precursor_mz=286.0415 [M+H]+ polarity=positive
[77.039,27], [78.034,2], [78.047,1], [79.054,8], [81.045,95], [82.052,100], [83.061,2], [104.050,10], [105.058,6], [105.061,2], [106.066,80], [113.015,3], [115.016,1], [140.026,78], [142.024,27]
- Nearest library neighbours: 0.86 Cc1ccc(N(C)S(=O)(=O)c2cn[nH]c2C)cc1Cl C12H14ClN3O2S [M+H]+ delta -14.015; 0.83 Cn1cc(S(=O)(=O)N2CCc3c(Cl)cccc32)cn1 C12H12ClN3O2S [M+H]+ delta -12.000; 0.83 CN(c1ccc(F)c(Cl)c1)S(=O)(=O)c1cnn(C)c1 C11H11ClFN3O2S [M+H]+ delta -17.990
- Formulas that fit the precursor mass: C11H12ClN3O2S (+1.2 ppm), C8H10ClF2N3O4 (+5.0 ppm), C9H11ClF3N3S (+9.8 ppm); 45 CHNOPSFCl formulas within 10 ppm
- Which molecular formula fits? C11H12ClN3O2S
- Assign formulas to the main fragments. 140.026 C7H7ClN+; 106.066 C7H8N+; 82.052 C4H6N2+; 81.045 C4H5N2+; 77.039 C6H5+
- Precursor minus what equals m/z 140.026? C4H6N2O2S
- Diagnostic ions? 77.039 = phenyl
- SMILES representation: c1cc(C)c(Cl)cc1NS(=O)(=O)c1cnn(C)c1
- Instrument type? Bruker timsTOF Pro 2
- Energy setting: 60 eV
- CCS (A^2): 166.1
